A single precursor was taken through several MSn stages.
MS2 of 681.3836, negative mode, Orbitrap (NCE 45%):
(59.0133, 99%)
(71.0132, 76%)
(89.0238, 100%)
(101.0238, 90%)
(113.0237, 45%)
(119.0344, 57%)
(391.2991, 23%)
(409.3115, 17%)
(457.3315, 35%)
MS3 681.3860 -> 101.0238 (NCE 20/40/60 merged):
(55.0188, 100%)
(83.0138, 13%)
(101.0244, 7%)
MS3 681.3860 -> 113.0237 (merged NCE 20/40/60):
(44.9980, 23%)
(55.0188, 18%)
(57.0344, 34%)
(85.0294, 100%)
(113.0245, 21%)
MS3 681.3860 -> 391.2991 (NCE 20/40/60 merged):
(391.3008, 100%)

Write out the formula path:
C36H57O12- -(C32H52O9)-> C4H5O3-
C36H57O12- -(C31H52O9)-> C5H5O3-
Q: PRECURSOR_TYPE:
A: [M-H]-
Q: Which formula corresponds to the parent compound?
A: C36H58O12
Q: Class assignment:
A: Lipids and lipid-like molecules / Steroids and steroid derivatives
Q: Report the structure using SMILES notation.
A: CC1(C)CCC2(C(=O)O)C(O)CC3(C)C(=CCC4C5(C)CC(O)C(OC6OC(CO)C(O)C(O)C6O)C(CO)(CO)C5CCC43C)C2C1
